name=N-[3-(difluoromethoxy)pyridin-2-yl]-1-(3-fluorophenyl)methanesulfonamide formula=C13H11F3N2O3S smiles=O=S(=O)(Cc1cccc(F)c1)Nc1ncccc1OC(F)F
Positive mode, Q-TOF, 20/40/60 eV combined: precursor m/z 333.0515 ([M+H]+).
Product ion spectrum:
83.029, 10 / 109.045, 100 / 207.004, 4 / 269.090, 19 / 333.052, 6
Collision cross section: 160.3
